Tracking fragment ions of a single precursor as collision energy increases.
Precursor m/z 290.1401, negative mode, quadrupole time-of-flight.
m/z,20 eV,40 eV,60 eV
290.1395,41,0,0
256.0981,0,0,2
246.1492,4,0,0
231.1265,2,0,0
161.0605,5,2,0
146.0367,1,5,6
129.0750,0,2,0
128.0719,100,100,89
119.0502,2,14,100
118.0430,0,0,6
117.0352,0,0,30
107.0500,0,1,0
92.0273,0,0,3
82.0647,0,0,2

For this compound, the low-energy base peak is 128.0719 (C6H10NO2-) and the high-energy base peak is 119.0502 (C8H7O-).
{"adduct": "[M-H]-", "formula": "C16H21NO4", "smiles": "COc1ccc(CCC(=O)N2CCCCC2C(=O)O)cc1", "name": "(2R)-1-[3-(4-methoxyphenyl)propanoyl]piperidine-2-carboxylic acid"}
